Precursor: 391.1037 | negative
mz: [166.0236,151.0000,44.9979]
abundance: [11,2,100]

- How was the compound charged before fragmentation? [M+HCOO]-
- Neutral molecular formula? C14H14F4N4O2
- The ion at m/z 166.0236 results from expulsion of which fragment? C11H12FNO3
- Predicted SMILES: Cn1c(C(F)(F)F)nn(CCNC(=O)Cc2ccc(F)cc2)c1=O
- Instrument: Orbitrap ID-X
- Which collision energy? NCE 60
